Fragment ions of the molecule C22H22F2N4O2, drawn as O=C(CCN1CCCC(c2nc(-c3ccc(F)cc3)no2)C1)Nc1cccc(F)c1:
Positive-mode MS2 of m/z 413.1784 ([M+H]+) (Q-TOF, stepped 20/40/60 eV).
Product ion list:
81.034 3 C5H5O+
95.030 3 C6H4F+
96.082 5 C6H10N+
124.077 17
149.052 76
217.077 6 C12H10FN2O+
260.120 100 C14H15FN3O+
413.179 53 C22H23F2N4O2+
Ion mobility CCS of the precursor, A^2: 193.7
